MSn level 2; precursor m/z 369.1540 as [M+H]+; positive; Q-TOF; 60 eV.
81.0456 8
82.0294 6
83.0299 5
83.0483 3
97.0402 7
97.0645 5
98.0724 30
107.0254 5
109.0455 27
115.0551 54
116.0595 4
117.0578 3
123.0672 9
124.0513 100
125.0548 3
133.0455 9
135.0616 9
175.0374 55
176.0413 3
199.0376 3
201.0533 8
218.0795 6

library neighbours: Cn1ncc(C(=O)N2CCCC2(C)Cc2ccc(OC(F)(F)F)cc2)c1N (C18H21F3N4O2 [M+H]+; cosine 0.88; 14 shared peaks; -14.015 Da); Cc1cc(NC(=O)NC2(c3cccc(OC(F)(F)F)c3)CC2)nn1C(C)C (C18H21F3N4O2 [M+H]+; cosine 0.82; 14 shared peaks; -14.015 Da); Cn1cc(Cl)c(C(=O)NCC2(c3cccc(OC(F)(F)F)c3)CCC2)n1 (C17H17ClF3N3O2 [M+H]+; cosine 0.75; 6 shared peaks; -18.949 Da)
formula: C17H19F3N4O2
fragments: 201.0533 C10H8F3O+, 175.0374 C8H6F3O+, 98.0724 C4H8N3+
smiles: Cn1ncc(C(=O)NCC2(c3cccc(OC(F)(F)F)c3)CCC2)c1N
